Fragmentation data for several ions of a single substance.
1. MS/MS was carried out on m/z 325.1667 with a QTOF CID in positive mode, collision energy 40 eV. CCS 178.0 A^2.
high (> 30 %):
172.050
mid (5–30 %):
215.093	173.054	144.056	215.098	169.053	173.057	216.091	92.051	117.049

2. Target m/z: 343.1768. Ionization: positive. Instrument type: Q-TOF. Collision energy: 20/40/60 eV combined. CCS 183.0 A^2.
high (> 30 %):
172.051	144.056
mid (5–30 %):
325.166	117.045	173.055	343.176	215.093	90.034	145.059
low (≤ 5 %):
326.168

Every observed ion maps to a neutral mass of 342.1700 from 325.1667 as [M+H-H2O]+, 342.1695 from 343.1768 as [M+H]+.
Formula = C18H22N4O3
Fragments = from the [M+H]+ precursor, 325.166 C18H21N4O2+; 215.093 C11H11N4O+; 172.051 C9H6N3O+; 144.056 C8H6N3+; 90.034 C6H4N+
Smiles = C1CCC(C2COCCN2C(=O)c2ccc(-c3ncn[nH]3)cc2)C1O
Name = 2-{4-[4-(1H-1,2,4-triazol-5-yl)benzoyl]morpholin-3-yl}cyclopentan-1-ol
